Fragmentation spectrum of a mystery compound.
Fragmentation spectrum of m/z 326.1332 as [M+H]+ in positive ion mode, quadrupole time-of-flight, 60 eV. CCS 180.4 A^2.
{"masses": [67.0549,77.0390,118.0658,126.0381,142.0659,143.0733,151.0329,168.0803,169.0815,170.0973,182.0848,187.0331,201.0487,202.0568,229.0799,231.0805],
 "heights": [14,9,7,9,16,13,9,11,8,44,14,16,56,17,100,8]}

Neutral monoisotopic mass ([M+H]+): 326.1332 - 1.0073 = 325.1259 Da
Taking C18H19N3OS from the 46 candidates at 10 ppm (+3.2 ppm error, RDBE 11).
Diagnostic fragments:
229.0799 C13H13N2S+, loss of C5H7NO
202.0568 C11H10N2S+, loss of C7H10NO
201.0487 C11H9N2S+, loss of C7H11NO
187.0331 C10H7N2S+, loss of C8H13NO
182.0848 C12H10N2+, loss of C6H10NOS
168.0803 C12H10N+, loss of C6H10N2OS
77.0390 C6H5+, loss of C12H15N3OS; phenyl
Q: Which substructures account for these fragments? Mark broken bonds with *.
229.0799 *Sc1nc2c(n1-c1ccccc1)CCCC2
77.0390 *c1ccccc1
Assigned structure C#CCNC(=O)CSc1nc2c(n1-c1ccccc1)CCCC2; molecular formula C18H19N3OS.
